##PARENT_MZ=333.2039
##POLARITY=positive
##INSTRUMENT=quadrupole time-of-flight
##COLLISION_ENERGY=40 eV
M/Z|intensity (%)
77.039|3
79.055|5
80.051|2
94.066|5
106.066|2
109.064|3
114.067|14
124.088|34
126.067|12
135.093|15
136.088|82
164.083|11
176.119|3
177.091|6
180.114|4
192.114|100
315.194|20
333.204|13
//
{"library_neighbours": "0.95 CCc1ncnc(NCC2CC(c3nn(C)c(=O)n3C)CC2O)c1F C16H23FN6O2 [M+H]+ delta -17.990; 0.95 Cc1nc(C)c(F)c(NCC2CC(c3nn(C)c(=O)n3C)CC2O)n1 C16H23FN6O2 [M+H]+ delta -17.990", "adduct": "[M+H]+", "formula": "C16H24N6O2", "fragments": "315.194 C16H23N6O+, 192.114 C10H14N3O+, 136.088 C7H10N3+, 135.093 C8H11N2+, 124.088 C6H10N3+", "smiles": "CCc1cc(NCC2CC(c3nn(C)c(=O)n3C)CC2O)ncn1"}
